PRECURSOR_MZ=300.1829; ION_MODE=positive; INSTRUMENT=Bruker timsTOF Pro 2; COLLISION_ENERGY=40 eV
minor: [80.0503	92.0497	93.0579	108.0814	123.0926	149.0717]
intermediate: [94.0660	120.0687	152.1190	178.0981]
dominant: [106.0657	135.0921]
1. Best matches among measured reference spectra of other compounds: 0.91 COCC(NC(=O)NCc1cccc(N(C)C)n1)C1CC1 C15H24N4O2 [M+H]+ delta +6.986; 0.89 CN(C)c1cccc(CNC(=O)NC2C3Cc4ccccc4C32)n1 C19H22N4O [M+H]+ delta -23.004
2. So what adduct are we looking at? [M+H]+
3. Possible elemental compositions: C14H26N3O2P (-2.1 ppm), C8H23ClFN9 (+2.4 ppm), C15H26ClN3O (-2.7 ppm), C16H21N5O (+3.4 ppm), C16H29NS2 (+5.0 ppm); 15 CHNOPSFCl formulas within 10 ppm
4. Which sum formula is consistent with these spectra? C16H21N5O
5. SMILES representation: CN(C)c1cccc(CNC(=O)NCCc2cccnc2)n1
